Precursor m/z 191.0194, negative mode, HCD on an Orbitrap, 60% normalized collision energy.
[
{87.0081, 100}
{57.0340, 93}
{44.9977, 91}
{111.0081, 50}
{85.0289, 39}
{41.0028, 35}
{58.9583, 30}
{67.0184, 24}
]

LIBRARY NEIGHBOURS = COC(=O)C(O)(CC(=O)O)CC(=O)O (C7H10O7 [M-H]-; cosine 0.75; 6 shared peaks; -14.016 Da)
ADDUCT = [M-H]-
FORMULA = C6H8O7
FRAGMENTS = 87.0081 C3H3O3-; 85.0289 C4H5O2-; 57.0340 C3H5O-; 44.9977 CHO2-; 41.0028 C2HO-
NP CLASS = Fatty acids; Fatty Acids and Conjugates; Hydroxy fatty acids
GROUPS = carboxylic acid, alcohol
NAME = citric acid
SMILES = O=C(O)CC(O)(CC(=O)O)C(=O)O
REPORTED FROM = Caenorhabditis elegans, Aronia melanocarpa, Vaccinium macrocarpon, among others
